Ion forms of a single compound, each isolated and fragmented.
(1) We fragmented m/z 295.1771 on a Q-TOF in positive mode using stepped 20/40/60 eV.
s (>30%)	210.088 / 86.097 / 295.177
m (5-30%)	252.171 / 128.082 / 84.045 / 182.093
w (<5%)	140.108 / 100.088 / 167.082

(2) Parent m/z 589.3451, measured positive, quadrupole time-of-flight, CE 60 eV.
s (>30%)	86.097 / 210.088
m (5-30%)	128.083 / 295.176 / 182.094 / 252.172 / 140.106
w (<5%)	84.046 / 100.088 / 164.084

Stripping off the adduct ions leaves 294.1698 from 295.1771 as [M+H]+, 294.1689 from 589.3451 as [2M+H]+.
{"formula": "C14H22N4O3", "fragments": "from the [2M+H]+ precursor, 295.176 C14H23N4O3+, 210.088 C9H12N3O3+, 182.094 C8H12N3O2+, 128.083 C5H10N3O+, 86.097 C5H12N+", "smiles": "N1(CC(C)C)CC(C(=O)N(C)CCc2ncon2)CC1=O"}
